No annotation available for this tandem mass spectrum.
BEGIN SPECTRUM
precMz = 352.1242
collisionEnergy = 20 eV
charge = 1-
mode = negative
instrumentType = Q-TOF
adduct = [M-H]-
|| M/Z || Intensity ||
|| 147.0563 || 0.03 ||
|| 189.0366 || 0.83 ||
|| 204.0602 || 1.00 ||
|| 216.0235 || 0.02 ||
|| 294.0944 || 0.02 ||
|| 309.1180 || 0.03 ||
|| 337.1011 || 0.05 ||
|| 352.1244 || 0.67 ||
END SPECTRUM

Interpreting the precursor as [M-H]- gives M = 352.1242 + 1.0073, i.e. 353.1315 Da.
Accurate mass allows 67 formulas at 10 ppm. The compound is C18H19N5OS (+1.3 ppm, 12 rings plus double bonds).
MS2 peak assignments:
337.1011 C17H15N5OS-, loss of a methyl radical (CH3)
204.0602 C10H10N3S-, loss of C8H8N2O
147.0563 C8H7N2O-, loss of C10H11N3S
The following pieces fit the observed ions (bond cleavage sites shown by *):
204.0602 *Nc1c(SC)cnn1-c1ccccc1
147.0563 *C(=O)NCc1cccc(C)n1
Final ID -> CSc1cnn(-c2ccccc2)c1NC(=O)NCc1cccc(C)n1 | C18H19N5OS
